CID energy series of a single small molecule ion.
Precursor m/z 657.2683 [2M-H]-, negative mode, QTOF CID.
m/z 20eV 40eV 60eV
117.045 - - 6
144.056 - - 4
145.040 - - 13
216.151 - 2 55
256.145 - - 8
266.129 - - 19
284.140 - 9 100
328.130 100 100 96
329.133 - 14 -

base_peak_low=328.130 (C17H18N3O4-); base_peak_high=284.140 (C16H18N3O2-)
- What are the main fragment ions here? 328.130 C17H18N3O4-, 284.140 C16H18N3O2-, 266.129 C16H16N3O-, 145.040 C8H5N2O-
- Which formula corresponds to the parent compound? C17H19N3O4
- Structure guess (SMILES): c12ccccn1c(=O)c(C(=O)N1CCCC(CCC(=O)O)C1)cn2
